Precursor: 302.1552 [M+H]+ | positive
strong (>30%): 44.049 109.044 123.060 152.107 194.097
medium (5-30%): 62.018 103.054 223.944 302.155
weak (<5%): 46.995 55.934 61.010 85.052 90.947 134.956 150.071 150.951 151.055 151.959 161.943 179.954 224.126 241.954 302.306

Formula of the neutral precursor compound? C18H20FNO2. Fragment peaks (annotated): 194.097 C11H13FNO+, 152.107 C9H14NO+, 123.060 C8H8F+. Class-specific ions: 109.044 = fluorobenzyl. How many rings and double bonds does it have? 9. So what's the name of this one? 3-(2-fluorophenyl)-N-[2-(4-methylphenoxy)ethyl]propanamide. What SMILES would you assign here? C(=O)(CCc1ccccc1F)NCCOc1ccc(C)cc1. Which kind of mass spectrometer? Orbitrap ID-X. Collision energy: merged NCE 15/20/60.
